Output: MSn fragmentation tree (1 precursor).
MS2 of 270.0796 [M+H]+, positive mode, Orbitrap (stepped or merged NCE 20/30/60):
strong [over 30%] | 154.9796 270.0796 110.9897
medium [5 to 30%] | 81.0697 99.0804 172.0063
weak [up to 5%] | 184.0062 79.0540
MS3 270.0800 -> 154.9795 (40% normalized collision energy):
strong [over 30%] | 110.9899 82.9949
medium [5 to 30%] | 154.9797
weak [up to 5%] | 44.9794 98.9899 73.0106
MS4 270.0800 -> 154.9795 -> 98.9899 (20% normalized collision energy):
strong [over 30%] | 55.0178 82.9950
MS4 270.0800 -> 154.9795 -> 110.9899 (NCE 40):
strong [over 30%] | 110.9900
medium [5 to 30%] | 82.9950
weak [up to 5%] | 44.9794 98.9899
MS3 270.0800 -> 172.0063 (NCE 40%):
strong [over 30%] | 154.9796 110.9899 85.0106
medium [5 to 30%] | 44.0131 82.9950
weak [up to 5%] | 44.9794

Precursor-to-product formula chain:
C12H16NO4S+ -(C6H13NO)-> C6H3O3S+ -(C2O2)-> C4H3OS+
C12H16NO4S+ -(C6H13NO)-> C6H3O3S+ -(CO2)-> C5H3OS+
C12H16NO4S+ -(C6H10O)-> C6H6NO3S+
formula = C12H15NO4S
smiles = O=C(O)c1ccc(C(=O)NCC2CCCOC2)s1
